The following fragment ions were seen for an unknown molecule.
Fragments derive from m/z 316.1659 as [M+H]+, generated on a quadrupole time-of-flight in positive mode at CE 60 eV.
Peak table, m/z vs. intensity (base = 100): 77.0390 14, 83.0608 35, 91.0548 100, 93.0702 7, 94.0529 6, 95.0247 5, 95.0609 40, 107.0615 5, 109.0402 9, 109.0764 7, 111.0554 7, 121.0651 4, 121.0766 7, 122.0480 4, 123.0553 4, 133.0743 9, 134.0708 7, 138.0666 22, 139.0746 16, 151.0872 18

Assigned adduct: [M+H]+. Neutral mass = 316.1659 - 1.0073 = 315.1586 Da.
Formula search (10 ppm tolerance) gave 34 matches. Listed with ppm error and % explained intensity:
C17H21N3O3 +1.1 ppm, 95%
C14H22FN3O4 -2.6 ppm, 95%
C14H25N3O3S -9.6 ppm, 95%
Tie-break: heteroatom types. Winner C17H21N3O3 (+1.1 ppm, RDBE 9); runner-up C14H22FN3O4 needs more element kinds.
Assigned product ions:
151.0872 C8H11N2O+, loss of C9H11NO2
138.0666 C6H8N3O+, loss of C11H14O2
109.0402 C5H5N2O+, loss of C12H17NO2
95.0609 C5H7N2+, loss of C12H15NO3
91.0548 C7H7+, loss of C10H15N3O3
83.0608 C4H7N2+, loss of C13H15NO3
77.0390 C6H5+, loss of C11H17N3O3; phenyl
Annotated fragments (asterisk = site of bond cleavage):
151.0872 *C1CCOC1c1ccnn1C
109.0402 *OC(*)c1ccnn1C
95.0609 *C(*)c1ccnn1C
91.0548 *c1ccc(C)cc1
Final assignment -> N-[(2S,3S)-2-(1-methyl-1H-pyrazol-5-yl)oxolan-3-yl]-2-(4-methylphenoxy)acetamide, C17H21N3O3, Cc1ccc(OCC(=O)NC2CCOC2c2ccnn2C)cc1
